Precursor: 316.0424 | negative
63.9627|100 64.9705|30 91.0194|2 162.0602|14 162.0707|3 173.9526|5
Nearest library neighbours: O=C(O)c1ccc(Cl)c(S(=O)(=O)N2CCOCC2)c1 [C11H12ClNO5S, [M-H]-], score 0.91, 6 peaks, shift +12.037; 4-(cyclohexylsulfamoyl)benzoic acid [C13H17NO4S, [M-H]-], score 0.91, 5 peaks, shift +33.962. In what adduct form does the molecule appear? [M-H]-. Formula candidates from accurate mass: C12H8FN7OS (+0.5 ppm), C8H13F2N3O6S (+1.1 ppm), C13H16ClNO4S (+2.6 ppm), C8H17Cl2N5O2S (+5.3 ppm), C10H11F4NO6 (-8.1 ppm); 70 CHNOPSFCl formulas within 10 ppm. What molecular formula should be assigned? C13H16ClNO4S. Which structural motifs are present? carboxylic acid, sulfonamide, benzene ring, aryl chloride. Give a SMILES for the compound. C1CCCN(S(=O)(=O)c2cc(C(=O)O)ccc2Cl)CC1. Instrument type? Bruker timsTOF Pro 2. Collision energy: 60 eV. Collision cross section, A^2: 171.8.
